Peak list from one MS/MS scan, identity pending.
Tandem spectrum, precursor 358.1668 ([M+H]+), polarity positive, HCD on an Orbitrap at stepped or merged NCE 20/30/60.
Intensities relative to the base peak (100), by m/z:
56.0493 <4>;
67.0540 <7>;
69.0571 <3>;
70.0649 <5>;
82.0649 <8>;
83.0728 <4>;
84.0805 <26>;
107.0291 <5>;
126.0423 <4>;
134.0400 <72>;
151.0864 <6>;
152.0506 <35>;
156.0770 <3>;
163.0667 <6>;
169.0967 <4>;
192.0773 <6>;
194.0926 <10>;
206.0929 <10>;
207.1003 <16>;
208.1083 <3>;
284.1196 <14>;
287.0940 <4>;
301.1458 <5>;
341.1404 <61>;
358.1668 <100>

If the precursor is [M+H]+, then M = 358.1668 - 1.0073 = 357.1595 Da.
28 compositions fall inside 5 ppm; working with C18H20FN5O2 (-1.6 ppm; RDBE 11).
Working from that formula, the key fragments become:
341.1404 C18H18FN4O2+, loss of ammonia (H3N)
284.1196 C16H15FN3O+, loss of C2H6N2O
207.1003 C10H13N3O2+, loss of C8H8FN2
206.0929 C10H12N3O2+, loss of C8H9FN2
194.0926 C9H12N3O2+, loss of C9H9FN2
134.0400 C8H5FN+, loss of C10H16N4O2
84.0805 C5H10N+, loss of C13H11FN4O2; tetrahydropyridinium (piperidine type)
82.0649 C5H8N+, loss of C13H13FN4O2
67.0540 C5H7+, loss of C13H14FN5O2
Candidate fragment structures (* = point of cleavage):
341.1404 *C1CCCN(c2cc(=O)n(C)c(=O)n2Cc2cc(F)ccc2C#N)C1
207.1003 *C1CCCN(c2cc(=O)n(C)c(=O)n2*)C1
206.0929 *C1CCCN(c2cc(=O)n(C)c(=O)n2*)C1
134.0400 *Cc1cc(F)ccc1C#N
Here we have Trelagliptin, C18H20FN5O2, whose SMILES is Cn1c(=O)cc(N2CCCC(N)C2)n(Cc2cc(F)ccc2C#N)c1=O.
